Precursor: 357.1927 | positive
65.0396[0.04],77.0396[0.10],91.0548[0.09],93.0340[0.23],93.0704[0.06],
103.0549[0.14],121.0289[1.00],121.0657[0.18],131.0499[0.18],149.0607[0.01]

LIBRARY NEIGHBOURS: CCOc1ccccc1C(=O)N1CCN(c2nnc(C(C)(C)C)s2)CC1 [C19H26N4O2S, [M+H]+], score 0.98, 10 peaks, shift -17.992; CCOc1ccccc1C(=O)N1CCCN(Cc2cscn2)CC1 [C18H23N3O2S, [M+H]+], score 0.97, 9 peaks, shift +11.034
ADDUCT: [M+H]+
CANDIDATE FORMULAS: C19H24N4O3 (+1.6 ppm), C11H29ClN8OS (-5.4 ppm), C14H22F2N8O (-8.5 ppm); 52 CHNOPSFCl formulas within 10 ppm
FORMULA: C19H24N4O3
DIAGNOSTIC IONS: 77.0396 = phenyl
NAME: 1-[1-(2-ethoxybenzoyl)piperidin-3-yl]-N-methyl-1H-pyrazole-3-carboxamide
SMILES: CCOc1ccccc1C(=O)N1CCCC(n2ccc(C(=O)NC)n2)C1
INSTRUMENT: Bruker timsTOF Pro 2
COLLISION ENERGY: 60 eV
CCS: 182.8
